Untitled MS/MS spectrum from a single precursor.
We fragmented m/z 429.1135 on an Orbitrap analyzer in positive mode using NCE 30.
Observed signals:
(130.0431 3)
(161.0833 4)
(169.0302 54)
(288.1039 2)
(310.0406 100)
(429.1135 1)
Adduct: [M+H]+
Neutral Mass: 428.1074
Precursor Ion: C21H22ClN4O2S+
Fragments: 310.0406 C13H13ClN3O2S+
Formula: C21H21ClN4O2S
Rdbe: 13
Groups: amide, thioether, benzene ring, aryl chloride
Smiles: Cc1cc(OCc2nnc(SCC(=O)N3CCc4ccccc43)n2C)ccc1Cl
